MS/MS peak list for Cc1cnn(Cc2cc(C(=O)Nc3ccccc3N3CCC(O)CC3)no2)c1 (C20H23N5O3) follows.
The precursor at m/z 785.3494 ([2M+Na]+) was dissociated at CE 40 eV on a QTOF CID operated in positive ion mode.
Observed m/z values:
219.112	18 [C12H15N2O2+]
219.117	13
404.170	100 [C20H23N5NaO3+]
Collision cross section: 274.9
